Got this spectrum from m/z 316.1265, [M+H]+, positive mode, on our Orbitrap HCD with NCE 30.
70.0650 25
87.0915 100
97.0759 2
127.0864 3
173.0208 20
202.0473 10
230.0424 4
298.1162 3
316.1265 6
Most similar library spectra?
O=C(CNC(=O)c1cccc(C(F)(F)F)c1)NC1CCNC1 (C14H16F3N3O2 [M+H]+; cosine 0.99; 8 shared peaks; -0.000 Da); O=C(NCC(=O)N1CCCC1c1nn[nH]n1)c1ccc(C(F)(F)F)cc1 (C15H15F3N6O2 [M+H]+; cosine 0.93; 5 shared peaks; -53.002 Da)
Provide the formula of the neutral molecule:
C14H16F3N3O2
Functional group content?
amide, primary amine, benzene ring, pyrrolidine, trifluoromethyl
Connectivity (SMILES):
NC1CCN(C(=O)CNC(=O)c2cccc(C(F)(F)F)c2)C1
